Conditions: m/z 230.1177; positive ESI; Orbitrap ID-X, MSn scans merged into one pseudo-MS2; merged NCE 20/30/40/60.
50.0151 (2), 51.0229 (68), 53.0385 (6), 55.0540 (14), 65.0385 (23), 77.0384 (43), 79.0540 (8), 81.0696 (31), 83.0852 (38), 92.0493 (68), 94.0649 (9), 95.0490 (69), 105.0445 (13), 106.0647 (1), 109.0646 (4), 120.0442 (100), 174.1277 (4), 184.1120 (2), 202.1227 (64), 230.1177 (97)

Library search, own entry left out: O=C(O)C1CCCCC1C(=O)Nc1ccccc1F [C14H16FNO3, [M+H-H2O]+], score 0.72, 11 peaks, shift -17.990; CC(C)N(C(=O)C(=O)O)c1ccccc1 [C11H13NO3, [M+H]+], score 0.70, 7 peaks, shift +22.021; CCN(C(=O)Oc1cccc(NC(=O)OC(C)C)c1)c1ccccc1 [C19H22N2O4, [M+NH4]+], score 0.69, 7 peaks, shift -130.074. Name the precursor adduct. [M+H-H2O]+. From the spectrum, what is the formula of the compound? C14H17NO3. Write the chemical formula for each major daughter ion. 120.0442 C7H6NO+; 95.0490 C6H7O+; 51.0229 C4H3+. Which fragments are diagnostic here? 77.0384 = phenyl. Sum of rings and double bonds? 7. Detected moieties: carboxylic acid; amide; benzene ring. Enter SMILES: C1(C(=O)Nc2ccccc2)CCCCC1C(=O)O. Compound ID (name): 2-(phenylcarbamoyl)cyclohexane-1-carboxylic Acid.
